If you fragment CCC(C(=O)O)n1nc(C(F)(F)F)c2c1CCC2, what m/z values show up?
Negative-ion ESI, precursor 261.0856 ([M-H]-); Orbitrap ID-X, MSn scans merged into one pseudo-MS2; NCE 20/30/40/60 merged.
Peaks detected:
{197.0891, 0.17}
{177.0829, 0.28}
{157.0768, 1.00}
{147.0925, 0.41}
{128.0378, 0.07}
{120.0817, 0.07}
{116.0505, 0.08}
{115.0300, 0.30}
{90.0348, 0.23}
{68.9954, 0.11}
{58.0096, 0.07}
{40.0190, 0.07}
